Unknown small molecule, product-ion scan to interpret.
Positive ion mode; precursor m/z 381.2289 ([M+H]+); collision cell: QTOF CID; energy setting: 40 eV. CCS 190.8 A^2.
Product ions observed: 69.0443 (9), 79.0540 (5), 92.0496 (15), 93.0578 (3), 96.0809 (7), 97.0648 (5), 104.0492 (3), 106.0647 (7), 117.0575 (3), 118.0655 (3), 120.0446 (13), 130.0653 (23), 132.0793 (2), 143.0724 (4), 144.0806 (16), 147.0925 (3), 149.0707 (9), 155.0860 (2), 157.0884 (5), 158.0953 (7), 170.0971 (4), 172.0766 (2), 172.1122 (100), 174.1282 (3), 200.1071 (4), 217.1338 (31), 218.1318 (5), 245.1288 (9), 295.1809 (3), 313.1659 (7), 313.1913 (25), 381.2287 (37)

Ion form [M+H]+; neutral M computed as 381.2289 - 1.0073 = 380.2216.
43 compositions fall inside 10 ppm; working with C22H28N4O2 (+1.0 ppm; RDBE 11).
Peak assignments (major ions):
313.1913 C19H25N2O2+, loss of C3H4N2
217.1338 C13H17N2O+, loss of C9H12N2O
172.1122 C12H14N+, loss of C10H15N3O2
144.0806 C10H10N+, loss of C12H19N3O2
130.0653 C9H8N+, loss of C13H21N3O2
120.0446 C7H6NO+, loss of C15H23N3O
92.0496 C6H6N+, loss of C16H23N3O2
Verdict: O=C(NC1CC(Cn2ccnc2)CC1O)C1(c2cccnc2)CC2(CCC2)C1 (formula C22H28N4O2).
